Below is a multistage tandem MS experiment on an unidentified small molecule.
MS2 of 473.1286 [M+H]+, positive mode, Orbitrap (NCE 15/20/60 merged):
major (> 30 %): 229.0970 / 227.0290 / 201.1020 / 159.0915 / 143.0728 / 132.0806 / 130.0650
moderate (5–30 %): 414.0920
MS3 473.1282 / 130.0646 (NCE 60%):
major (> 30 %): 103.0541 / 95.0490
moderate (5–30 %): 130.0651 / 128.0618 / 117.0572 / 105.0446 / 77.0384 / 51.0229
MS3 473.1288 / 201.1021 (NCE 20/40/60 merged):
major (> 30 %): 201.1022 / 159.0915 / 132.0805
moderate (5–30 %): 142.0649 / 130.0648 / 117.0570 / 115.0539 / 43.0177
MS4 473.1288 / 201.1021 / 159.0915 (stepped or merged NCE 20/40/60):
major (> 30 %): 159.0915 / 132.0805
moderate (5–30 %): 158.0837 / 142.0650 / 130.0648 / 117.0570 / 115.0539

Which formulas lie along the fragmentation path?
C22H19F6N2O3+, minus C13H11F6NO3 gives C9H8N+
C22H19F6N2O3+, minus C10H6F6O2 gives C12H13N2O+, minus C2H2O gives C10H11N2+
Best-fit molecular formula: C22H18F6N2O3
SMILES: CC(=O)NC(Cc1c[nH]c2ccccc12)C(=O)OCc1cc(C(F)(F)F)cc(C(F)(F)F)c1
